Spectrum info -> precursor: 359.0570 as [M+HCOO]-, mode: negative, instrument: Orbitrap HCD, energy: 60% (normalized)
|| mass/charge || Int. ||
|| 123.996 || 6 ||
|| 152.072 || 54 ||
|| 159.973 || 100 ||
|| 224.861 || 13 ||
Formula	C14H16Cl2N2O2
Precursor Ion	C15H17Cl2N2O4-
Fragments	159.973 C6H4Cl2N-; 152.072 C8H10NO2-; 123.996 C6H3ClN-
Smiles	NC(=O)C1CCCCC1C(=O)Nc1ccc(Cl)c(Cl)c1
Name	Lu AF21934
